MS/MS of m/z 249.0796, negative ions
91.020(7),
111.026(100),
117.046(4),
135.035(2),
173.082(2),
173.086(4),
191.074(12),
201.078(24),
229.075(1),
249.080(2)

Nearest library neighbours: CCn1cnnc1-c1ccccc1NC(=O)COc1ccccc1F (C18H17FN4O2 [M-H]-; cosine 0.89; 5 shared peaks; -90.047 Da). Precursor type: [M-H]-. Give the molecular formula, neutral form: C11H11FN4O2. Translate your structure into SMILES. Cn1cnnc1NC(=O)COc1ccccc1F. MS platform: Bruker timsTOF Pro 2. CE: stepped 20/40/60 eV. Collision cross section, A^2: 156.2.
